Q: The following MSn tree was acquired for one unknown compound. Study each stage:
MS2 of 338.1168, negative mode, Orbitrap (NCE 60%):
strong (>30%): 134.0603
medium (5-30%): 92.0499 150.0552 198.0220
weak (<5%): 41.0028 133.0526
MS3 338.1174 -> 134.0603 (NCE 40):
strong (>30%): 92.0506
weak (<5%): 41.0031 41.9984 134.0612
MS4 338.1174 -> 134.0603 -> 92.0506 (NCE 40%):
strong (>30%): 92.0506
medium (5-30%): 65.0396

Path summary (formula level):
C15H20N3O4S- -(C7H12N2O3S)-> C8H8NO- -(C2H2O)-> C6H6N-
Ion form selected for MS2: [M-H]-
What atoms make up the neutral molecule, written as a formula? C15H21N3O4S
Best-matching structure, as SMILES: CC(=O)Nc1ccc(S(=O)(=O)NNC(=O)C2CCCCC2)cc1
